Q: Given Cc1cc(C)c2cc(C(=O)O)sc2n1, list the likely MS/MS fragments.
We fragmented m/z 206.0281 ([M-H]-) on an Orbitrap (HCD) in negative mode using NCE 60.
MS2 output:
57.9753(1.00) / 130.0660(0.39) / 147.0146(0.19) <C8H5NS-> / 160.0225(0.06) <C9H6NS-> / 161.0303(0.37) <C9H7NS->
162.0381(0.75) <C9H8NS->
